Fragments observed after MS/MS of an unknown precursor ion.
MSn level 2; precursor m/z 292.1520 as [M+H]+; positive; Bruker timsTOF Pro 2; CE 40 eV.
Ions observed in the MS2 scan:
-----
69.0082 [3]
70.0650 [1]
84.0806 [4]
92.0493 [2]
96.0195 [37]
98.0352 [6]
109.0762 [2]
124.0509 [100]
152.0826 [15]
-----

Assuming [M+H]+, what neutral mass results? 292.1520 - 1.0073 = 291.1447 Da.
Mass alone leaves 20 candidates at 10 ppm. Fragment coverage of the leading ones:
C12H17N7O2 +1.2 ppm, 100%
C9H18FN7O3 -2.7 ppm, 100%
C10H22N5O3P -4.5 ppm, 100%
Fragments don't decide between C12H17N7O2 and C9H18FN7O3 here. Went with C12H17N7O2 (+1.2 ppm, RDBE 8).
Observed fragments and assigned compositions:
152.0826 C7H10N3O+, loss of C5H8N4O
124.0509 C5H6N3O+, loss of C7H12N4O
98.0352 C3H4N3O+, loss of C9H14N4O
96.0195 C3H2N3O+, loss of C9H16N4O
84.0806 C5H10N+, loss of C7H8N6O2; tetrahydropyridinium (piperidine type)
Structural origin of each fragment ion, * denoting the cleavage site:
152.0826 *CCCCC(*)c1nc(=O)[nH][nH]1
124.0509 *C(=O)c1cnn(CC)n1
98.0352 *C(*)c1nc(=O)[nH][nH]1
84.0806 *C1CCCCN1*
Candidate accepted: CCn1ncc(C(=O)N2CCCCC2c2nc(=O)[nH][nH]2)n1, C12H17N7O2.
Any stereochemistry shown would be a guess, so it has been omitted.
